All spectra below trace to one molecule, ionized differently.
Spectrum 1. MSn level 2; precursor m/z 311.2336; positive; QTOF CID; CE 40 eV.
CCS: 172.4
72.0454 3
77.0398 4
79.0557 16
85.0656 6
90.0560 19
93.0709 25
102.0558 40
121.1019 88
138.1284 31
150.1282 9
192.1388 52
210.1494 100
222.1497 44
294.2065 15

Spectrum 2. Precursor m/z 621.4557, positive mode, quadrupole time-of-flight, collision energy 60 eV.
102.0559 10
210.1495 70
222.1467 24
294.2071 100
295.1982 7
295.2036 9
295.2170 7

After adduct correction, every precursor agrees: 310.2263 from 311.2336 as [M+H]+, 310.2242 from 621.4557 as [2M+H]+.
{"formula": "C17H30N2O3", "fragments": "from the [M+H]+ precursor, 222.1497 C13H20NO2+; 210.1494 C12H20NO2+; 192.1388 C12H18NO+; 121.1019 C9H13+; 102.0558 C4H8NO2+", "smiles": "NC1CC2CCCC(C1)C2NC(=O)CCOC1CCOCC1", "name": "N-{3-aminobicyclo[3.3.1]nonan-9-yl}-3-(oxan-4-yloxy)propanamide"}
